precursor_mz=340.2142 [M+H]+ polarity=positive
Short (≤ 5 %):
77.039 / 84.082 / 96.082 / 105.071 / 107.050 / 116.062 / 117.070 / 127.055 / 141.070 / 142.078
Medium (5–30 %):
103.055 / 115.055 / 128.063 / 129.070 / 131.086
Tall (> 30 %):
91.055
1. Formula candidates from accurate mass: C16H26FN5O2 (-0.4 ppm), C19H25N5O (+3.0 ppm), C15H30FNO6 (+3.6 ppm), C16H29N5OS (-7.0 ppm), C16H31F2NO2S (+7.6 ppm); 21 CHNOPSFCl formulas within 10 ppm
2. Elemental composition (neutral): C19H25N5O
3. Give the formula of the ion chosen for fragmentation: C19H26N5O+
4. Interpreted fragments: 131.086 C10H11+, 103.055 C8H7+, 91.055 C7H7+
5. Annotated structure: C(=O)(Cn1nnnc1C1CCCC1)NCC1(c2ccccc2)CCC1
6. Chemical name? 2-(5-cyclopentyl-1H-1,2,3,4-tetrazol-1-yl)-N-[(1-phenylcyclobutyl)methyl]acetamide
7. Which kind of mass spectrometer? Bruker timsTOF Pro 2
8. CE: 60 eV
9. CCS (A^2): 182.8
